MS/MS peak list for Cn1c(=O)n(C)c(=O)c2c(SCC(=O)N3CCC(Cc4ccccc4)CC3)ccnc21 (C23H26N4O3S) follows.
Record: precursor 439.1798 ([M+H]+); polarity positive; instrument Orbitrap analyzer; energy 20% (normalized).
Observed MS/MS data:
30-100%	222.0332 [C9H8N3O2S+]; 264.0436 [C11H10N3O3S+]; 439.1793 [C23H27N4O3S+]
5-30%	176.1432 [C12H18N+]; 236.0489 [C10H10N3O2S+]
